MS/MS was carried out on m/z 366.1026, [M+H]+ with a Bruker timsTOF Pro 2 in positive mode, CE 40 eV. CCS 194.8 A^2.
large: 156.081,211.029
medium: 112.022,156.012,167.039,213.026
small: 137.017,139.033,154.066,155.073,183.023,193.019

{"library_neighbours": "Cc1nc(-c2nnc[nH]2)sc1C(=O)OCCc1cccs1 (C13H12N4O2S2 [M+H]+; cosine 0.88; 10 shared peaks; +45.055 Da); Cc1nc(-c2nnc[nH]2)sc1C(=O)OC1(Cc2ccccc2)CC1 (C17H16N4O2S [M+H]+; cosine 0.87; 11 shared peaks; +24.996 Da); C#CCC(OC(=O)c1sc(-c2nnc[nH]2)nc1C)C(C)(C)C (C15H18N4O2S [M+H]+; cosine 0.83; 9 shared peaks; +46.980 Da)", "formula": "C18H15N5O2S", "smiles": "CC(OC(=O)c1sc(-c2nnc[nH]2)nc1C)c1cnc2ccccc2c1"}
